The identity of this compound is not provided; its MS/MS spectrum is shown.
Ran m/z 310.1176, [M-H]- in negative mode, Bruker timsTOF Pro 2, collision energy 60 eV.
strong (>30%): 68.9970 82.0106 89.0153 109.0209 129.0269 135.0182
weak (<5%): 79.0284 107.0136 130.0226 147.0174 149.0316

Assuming [M-H]-, subtracting the adduct gives 310.1176 + 1.0073 = 311.1249 Da for the neutral.
Mass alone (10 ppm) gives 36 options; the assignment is C15H16F3N3O, error +1.1 ppm, RDBE 8.
Peak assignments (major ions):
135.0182 C4H2F3N2-, loss of C11H13NO
129.0269 C5H3F2N2-, loss of C10H12FNO
109.0209 C5H2FN2-, loss of C10H13F2NO
68.9970 CF3-, loss of C14H15N3O
Pieces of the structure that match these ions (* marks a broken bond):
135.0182 *n1ccc(C(F)(F)F)n1
68.9970 *C(F)(F)F
Confirmed: CC(CNC(=O)Cn1ccc(C(F)(F)F)n1)c1ccccc1 (C15H16F3N3O).
